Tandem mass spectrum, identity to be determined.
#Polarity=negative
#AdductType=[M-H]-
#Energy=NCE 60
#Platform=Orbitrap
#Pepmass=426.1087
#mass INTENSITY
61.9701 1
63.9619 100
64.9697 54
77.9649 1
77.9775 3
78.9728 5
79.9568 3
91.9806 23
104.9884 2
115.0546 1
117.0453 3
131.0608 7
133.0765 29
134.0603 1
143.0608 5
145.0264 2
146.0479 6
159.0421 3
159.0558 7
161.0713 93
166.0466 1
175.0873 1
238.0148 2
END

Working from [M-H]-: M = 426.1087 + 1.0073 = 427.1160 Da.
Taking C19H20F3N3O3S from the 117 candidates at 5 ppm (-4.1 ppm error, RDBE 10).
Top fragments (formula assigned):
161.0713 C9H9N2O-, loss of C10H10F3NO2S
133.0765 C8H9N2-, loss of C11H10F3NO3S
91.9806 CH2NO2S-, loss of C18H17F3N2O
64.9697 HO2S-, loss of C19H18F3N3O
63.9619 O2S-, loss of C19H19F3N3O
Confirmed: Cc1nn(CCNS(=O)(=O)Cc2ccc(C(F)(F)F)cc2)c(C)c1-c1ccco1 (C19H20F3N3O3S).
